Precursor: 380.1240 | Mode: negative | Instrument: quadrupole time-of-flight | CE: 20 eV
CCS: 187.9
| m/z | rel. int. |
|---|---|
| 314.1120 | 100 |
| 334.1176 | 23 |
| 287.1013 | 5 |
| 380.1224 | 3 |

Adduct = [M+HCOO]-
Neutral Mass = 335.1257
Candidate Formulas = C14H17F4N3O2 (+0.3 ppm), C14H18ClN7O (-1.0 ppm), C16H27Cl2NS (+5.0 ppm); 58 CHNOPSFCl formulas within 10 ppm
Formula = C14H17F4N3O2
Fragments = 334.1176 C14H16F4N3O2-; 314.1120 C14H15F3N3O2-; 287.1013 C13H14F3N2O2-
Smiles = O=C(NCCF)NC1CCN(c2cccc(OC(F)(F)F)c2)C1
Name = 3-(2-fluoroethyl)-1-{1-[3-(trifluoromethoxy)phenyl]pyrrolidin-3-yl}urea
